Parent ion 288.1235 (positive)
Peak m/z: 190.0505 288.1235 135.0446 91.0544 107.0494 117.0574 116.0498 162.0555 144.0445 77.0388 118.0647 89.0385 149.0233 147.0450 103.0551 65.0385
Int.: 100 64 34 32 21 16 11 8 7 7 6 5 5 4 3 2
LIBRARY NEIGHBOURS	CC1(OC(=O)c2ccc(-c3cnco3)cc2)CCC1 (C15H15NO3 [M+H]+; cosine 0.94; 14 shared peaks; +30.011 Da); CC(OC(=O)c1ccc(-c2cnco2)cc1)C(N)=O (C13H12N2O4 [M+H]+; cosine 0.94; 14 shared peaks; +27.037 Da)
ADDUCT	[M+H]+
CANDIDATE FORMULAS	C16H17NO4 (+1.6 ppm), C14H19F2NOS (+2.4 ppm), C11H17F4NO3 (+6.2 ppm), C11H23F2NOS2 (-9.4 ppm); 30 CHNOPSFCl formulas within 10 ppm
FORMULA	C16H17NO4
PRECURSOR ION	C16H18NO4+
FRAGMENTS	190.0505 C10H8NO3+, 162.0555 C9H8NO2+, 144.0445 C9H6NO+, 135.0446 C8H7O2+, 117.0574 C8H7N+, 116.0498 C8H6N+, 107.0494 C7H7O+, 91.0544 C7H7+
RDBE	9
SMILES	COC1CCCC1OC(=O)c1ccc(-c2cnco2)cc1
NAME	2-methoxycyclopentyl 4-(1,3-oxazol-5-yl)benzoate
INSTRUMENT	Bruker timsTOF Pro 2
COLLISION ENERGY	stepped 20/40/60 eV
CCS	183.0
